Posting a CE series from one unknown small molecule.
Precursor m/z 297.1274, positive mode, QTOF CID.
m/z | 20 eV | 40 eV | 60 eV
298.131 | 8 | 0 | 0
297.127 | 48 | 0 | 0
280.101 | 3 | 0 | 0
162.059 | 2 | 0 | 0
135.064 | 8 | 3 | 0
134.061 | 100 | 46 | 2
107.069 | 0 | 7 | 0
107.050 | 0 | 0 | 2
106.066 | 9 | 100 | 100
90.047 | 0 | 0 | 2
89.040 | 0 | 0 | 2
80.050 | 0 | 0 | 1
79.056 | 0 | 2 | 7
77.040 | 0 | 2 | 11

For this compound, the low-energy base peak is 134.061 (C8H8NO+) and the high-energy base peak is 106.066 (C7H8N+).
Q: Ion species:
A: [M+H]+
Q: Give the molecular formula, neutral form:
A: C14H20N2O3S
Q: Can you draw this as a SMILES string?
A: CC1CCS(=O)(=O)CCN1Cc1ccc(C(N)=O)cc1
